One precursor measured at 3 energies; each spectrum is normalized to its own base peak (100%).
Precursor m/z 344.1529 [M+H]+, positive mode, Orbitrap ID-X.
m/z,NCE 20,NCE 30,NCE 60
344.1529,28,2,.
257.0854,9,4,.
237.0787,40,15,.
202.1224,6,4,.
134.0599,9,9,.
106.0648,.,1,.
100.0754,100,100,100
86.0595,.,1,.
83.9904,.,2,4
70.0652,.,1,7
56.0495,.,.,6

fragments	100.0754 C5H10NO+
formula	C17H21N5OS
smiles	CCC(c1ccccc1)c1nn2c(CN3CCOCC3)nnc2s1
